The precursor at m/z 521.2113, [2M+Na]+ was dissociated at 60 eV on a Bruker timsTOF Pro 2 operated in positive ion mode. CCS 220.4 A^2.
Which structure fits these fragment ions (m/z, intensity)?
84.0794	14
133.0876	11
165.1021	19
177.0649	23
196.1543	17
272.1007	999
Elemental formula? C12H15N3O3. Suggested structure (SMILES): O=C(NC1CC2CC(C(=O)O)CC21)c1ccn[nH]1.
